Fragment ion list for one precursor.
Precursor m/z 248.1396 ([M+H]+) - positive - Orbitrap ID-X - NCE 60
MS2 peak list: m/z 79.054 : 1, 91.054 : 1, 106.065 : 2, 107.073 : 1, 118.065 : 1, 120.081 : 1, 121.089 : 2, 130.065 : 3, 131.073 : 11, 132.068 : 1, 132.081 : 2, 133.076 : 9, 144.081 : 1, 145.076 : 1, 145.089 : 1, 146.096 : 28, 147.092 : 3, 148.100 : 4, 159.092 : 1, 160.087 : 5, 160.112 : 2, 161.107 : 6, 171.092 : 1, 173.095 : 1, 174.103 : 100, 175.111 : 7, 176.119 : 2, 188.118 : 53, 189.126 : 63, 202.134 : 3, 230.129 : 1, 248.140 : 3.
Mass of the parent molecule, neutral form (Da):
247.1321
In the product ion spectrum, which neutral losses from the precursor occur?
C2H4O2 (acetic acid) to 188.118; C3H6O2 (C3H6O2 (methyl acetate or propionic acid)) to 174.103; C4H8O2 (C4H8O2) to 160.087
What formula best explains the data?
C13H17N3O2
List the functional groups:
carboxylic acid, pyridine, pyrazole
Putative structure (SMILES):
Cc1nc2c(c(C)nn2C)c(C)c1CCC(=O)O
